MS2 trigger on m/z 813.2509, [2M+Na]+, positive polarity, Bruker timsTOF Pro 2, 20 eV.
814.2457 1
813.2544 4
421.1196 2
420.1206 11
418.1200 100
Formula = C21H21N3O3S
Rdbe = 13
